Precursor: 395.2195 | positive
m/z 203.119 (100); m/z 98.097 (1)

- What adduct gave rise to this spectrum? [M+H]+
- What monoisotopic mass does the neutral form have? 394.2117
- Based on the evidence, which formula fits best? C21H26N6O2
- SMILES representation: CC1CCN(c2ccc(C(=O)Nc3cccnc3N3CCNC(=O)C3)cn2)CC1
- Name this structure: 6-(4-methylpiperidin-1-yl)-N-[2-(3-oxopiperazin-1-yl)pyridin-3-yl]pyridine-3-carboxamide
- Which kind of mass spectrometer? Bruker timsTOF Pro 2
- Collision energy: 40 eV
- CCS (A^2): 206.1
